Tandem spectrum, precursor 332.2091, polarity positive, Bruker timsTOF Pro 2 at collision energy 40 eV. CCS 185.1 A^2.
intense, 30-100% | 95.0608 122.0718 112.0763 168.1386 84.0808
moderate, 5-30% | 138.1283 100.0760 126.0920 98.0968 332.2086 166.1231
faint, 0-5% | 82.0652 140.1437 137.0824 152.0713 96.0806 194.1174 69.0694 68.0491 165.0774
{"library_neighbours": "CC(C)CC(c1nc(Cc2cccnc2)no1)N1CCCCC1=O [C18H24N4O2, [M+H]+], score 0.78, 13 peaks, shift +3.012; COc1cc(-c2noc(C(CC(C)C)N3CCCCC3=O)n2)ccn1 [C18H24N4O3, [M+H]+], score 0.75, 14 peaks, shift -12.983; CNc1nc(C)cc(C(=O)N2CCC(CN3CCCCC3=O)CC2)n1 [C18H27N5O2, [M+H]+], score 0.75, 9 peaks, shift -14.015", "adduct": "[M+H]+", "candidate_formulas": "C16H30ClN3O2 (-2.5 ppm), C17H25N5O2 (+3.0 ppm), C12H26ClN9 (+5.6 ppm), C12H25F4N5O (+6.9 ppm), C14H26F5N3 (-8.7 ppm); 16 CHNOPSFCl formulas within 10 ppm", "formula": "C17H25N5O2", "precursor_ion": "C17H26N5O2+", "diagnostic_ions": "84.0808 = tetrahydropyridinium (piperidine type)", "smiles": "CC(C)CC(c1nc(Cc2cncn2C)no1)N1CCCCC1=O"}
